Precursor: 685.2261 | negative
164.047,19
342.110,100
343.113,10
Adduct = [2M-H]-
Neutral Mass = 343.1168
Formula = C17H17N3O5
Fragments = 342.110 C17H16N3O5-, 164.047 C7H6N3O2-
Smiles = COc1ccc(C(CC(=O)O)NC(=O)c2ccc(C(N)=O)cn2)cc1
Instrument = Bruker timsTOF Pro 2
Collision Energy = stepped 20/40/60 eV
Ccs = 251.9
